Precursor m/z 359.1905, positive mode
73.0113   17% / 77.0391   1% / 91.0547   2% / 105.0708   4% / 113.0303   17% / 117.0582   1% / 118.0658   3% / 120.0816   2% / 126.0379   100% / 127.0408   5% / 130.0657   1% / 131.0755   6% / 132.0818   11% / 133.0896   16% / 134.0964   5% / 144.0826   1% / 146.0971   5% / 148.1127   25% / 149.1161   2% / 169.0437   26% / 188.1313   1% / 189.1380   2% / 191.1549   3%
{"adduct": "[M+H]+", "formula": "C19H26N4OS", "smiles": "Cc1ccc(C)c(N2CCN(C(=O)NCCc3ncc(C)s3)CC2)c1", "instrument": "Bruker timsTOF Pro 2", "collision_energy": "60 eV", "ccs": "197.4"}
